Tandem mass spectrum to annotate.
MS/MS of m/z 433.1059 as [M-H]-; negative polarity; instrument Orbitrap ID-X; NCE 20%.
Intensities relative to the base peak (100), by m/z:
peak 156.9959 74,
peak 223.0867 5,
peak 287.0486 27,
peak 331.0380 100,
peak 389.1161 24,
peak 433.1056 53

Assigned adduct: [M-H]-. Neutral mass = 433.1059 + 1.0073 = 434.1132 Da.
Q: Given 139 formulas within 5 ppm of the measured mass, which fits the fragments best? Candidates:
C13H19FN8O6S -0.1 ppm, 100%
C21H23FN2O3S2 -0.5 ppm, 100%
C15H16FN10O3P +0.8 ppm, 100%
C14H23N6O6PS -1.3 ppm, 100%
C20H22N2O7S -3.7 ppm, 100%
Tied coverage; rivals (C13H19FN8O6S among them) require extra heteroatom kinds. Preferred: C20H22N2O7S, -3.7 ppm, RDBE 11.
Annotated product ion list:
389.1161 C19H21N2O5S-, loss of carbon dioxide (CO2)
331.0380 C15H11N2O5S-, loss of C5H10O2
287.0486 C14H11N2O3S-, loss of C6H10O4
156.9959 C6H5O3S-, loss of C14H16N2O4
Fragment-to-structure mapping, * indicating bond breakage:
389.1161 *CNC(=O)c1ccccc1NS(=O)(=O)c1ccc(OC(=O)C(C)(C)C)cc1
331.0380 *c1ccc(S(=O)(=O)Nc2ccccc2C(=O)NCC(=O)O)cc1
287.0486 *CNC(=O)c1ccccc1NS(=O)(=O)c1ccc(*)cc1
156.9959 *Oc1ccc(S(*)(=O)=O)cc1
Hit: Sivelestat, C20H22N2O7S, O(C(=O)C(C)(C)C)c1ccc(S(=O)(=O)Nc2ccccc2C(=O)NCC(=O)O)cc1
How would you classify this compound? Benzenoids > Benzene and substituted derivatives > Benzoic acids and derivatives
